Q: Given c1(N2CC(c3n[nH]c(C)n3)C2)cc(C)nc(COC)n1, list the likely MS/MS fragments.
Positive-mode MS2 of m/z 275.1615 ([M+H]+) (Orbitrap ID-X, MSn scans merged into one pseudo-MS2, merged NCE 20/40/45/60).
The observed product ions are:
STRONG [30-100%]	275.1617 [C13H19N6O+] / 166.0975 [C8H12N3O+] / 152.0818 [C7H10N3O+] / 110.0712 [C5H8N3+] / 93.0447 [C5H5N2+]
MEDIUM [5-30%]	81.0447 [C4H5N2+] / 68.0368 / 66.0338
